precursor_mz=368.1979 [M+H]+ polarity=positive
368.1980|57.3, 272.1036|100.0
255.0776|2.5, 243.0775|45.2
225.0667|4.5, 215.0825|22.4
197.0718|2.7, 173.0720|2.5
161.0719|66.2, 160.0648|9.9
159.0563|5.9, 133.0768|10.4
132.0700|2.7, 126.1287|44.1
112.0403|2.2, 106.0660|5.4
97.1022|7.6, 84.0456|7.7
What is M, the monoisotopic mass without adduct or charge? 367.1896. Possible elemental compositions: C21H25N3O3 (+2.8 ppm), C26H25NO (-8.1 ppm), C19H24F3N3O (+9.5 ppm); 46 CHNOPSFCl formulas within 10 ppm. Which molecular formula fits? C21H25N3O3. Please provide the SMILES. CC1CCC(N2CC(C(=O)Nc3ccc(-c4cnco4)cc3)CC2=O)CC1. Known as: 1-(4-methylcyclohexyl)-N-[4-(1,3-oxazol-5-yl)phenyl]-5-oxopyrrolidine-3-carboxamide. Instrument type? Bruker timsTOF Pro 2. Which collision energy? 20/40/60 eV combined. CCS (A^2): 202.6.
